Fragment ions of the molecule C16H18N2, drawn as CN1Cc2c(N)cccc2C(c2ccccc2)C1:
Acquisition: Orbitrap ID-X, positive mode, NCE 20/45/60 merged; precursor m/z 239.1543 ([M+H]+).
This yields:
239.1543 ... 100 C16H19N2+ | 210.1279 ... 2 C15H16N+ | 208.1122 ... 5 C15H14N+ | 196.1120 ... 11 C14H14N+ | 181.0886 ... 9 C13H11N+ | 180.0809 ... 4 C13H10N+ | 179.0856 ... 4 C14H11+ | 178.0778 ... 3 C14H10+ | 132.0806 ... 4 C9H10N+ | 130.0649 ... 4 C9H8N+ | 120.0805 ... 2 C8H10N+ | 118.0648 ... 15 C8H8N+ | 115.0539 ... 2 C9H7+ | 91.0539 ... 16 C7H7+ | 44.0493 ... 31 C2H6N+
